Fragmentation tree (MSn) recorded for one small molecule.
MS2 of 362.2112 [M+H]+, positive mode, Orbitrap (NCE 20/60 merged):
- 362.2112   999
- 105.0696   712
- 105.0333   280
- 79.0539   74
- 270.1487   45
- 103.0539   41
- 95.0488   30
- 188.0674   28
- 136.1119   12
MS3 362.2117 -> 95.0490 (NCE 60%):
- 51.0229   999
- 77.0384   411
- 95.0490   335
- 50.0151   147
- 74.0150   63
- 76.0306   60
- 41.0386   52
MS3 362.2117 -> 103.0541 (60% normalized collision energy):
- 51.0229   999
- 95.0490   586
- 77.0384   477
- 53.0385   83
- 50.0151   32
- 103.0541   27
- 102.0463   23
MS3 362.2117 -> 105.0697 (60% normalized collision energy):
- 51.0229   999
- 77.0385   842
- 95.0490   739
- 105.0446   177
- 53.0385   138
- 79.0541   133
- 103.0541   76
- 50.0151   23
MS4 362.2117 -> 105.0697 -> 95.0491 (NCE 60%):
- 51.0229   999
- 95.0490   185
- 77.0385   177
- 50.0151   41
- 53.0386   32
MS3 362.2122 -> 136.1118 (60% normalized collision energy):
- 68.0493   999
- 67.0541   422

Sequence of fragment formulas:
C24H28NO2+ -(C18H21NO)-> C6H7O+
C24H28NO2+ -(C16H21NO2)-> C8H7+
C24H28NO2+ -(C16H19NO2)-> C8H9+
C24H28NO2+ -(C15H14O2)-> C9H14N+
Q: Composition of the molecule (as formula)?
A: C24H27NO2
Q: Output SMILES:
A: O=C(OC1C2CCC1C1CN(CCc3ccccc3)CC12)c1ccccc1
